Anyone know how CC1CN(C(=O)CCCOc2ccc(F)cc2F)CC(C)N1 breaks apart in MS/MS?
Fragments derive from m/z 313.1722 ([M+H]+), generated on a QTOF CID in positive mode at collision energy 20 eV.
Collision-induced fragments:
ions:
  - [313.173, 100, "C16H23F2N2O2+"]
  - [115.123, 75, "C6H15N2+"]
  - [183.150, 26, "C10H19N2O+"]
  - [199.057, 15, "C10H9F2O2+"]
  - [256.115, 15, "C13H16F2NO2+"]
  - [296.146, 7, "C16H20F2NO2+"]
  - [157.046, 2, "C8H7F2O+"]
  - [98.097, 2, "C6H12N+"]
